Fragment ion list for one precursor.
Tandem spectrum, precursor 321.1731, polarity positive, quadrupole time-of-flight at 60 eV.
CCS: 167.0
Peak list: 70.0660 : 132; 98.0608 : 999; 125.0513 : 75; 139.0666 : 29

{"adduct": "[M+H]+", "neutral_mass": "320.1649", "precursor_ion": "C16H22FN4O2+", "fragments": "125.0513 C6H6FN2+; 98.0608 C5H8NO+; 70.0660 C4H8N+", "diagnostic_ions": "70.0660 = pyrrolinium (proline/pyrrolidine immonium)", "formula": "C16H21FN4O2", "rdbe": "8", "groups": "amide; lactam; aniline nitrogen; pyridine; aryl fluoride", "smiles": "CN1C(=O)CCC1C(=O)N1CCCN(c2ncccc2F)CC1"}
